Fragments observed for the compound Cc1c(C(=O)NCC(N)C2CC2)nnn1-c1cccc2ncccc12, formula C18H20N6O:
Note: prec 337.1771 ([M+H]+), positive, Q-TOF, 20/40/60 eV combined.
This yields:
127.055	10
128.050	36
154.066	30
166.054	7
168.069	7
169.077	37
179.061	16
181.077	85
183.092	21
209.072	89
237.078	13
292.145	11
320.152	100
Collision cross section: 191.7
